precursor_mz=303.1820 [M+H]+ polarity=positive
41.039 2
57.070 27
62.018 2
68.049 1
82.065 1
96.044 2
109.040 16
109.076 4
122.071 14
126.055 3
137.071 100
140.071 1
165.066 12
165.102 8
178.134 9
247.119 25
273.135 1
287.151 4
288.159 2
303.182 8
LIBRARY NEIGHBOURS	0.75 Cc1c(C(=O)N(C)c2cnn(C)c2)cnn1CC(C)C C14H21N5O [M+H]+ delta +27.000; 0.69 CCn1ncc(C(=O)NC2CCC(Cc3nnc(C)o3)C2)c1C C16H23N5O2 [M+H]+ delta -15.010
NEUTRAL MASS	302.1743
CANDIDATE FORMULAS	C16H22N4O2 (+1.5 ppm), C11H25F3N4S (-1.6 ppm), C14H27N2O3P (-4.0 ppm); 10 CHNOPSFCl formulas within 5 ppm
FORMULA	C16H22N4O2
FRAGMENTS	247.119 C12H15N4O2+; 137.071 C7H9N2O+; 57.070 C4H9+
DIAGNOSTIC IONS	57.070 = butyl cation
SMILES	COc1ccc(N(C)C(=O)c2cc(C(C)(C)C)nn2C)cn1
INSTRUMENT	Orbitrap ID-X
COLLISION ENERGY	45% (normalized)
